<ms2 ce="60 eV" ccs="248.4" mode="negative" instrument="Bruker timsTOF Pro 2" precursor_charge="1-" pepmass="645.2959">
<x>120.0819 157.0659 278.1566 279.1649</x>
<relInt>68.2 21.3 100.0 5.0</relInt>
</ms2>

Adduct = [2M-H]-
Formula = C20H21NO3
Fragments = 278.1566 C19H20NO-, 157.0659 C11H9O-, 120.0819 C8H10N-
Smiles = CC(C(=O)O)c1cccc(NC(=O)CC2CCc3ccccc32)c1
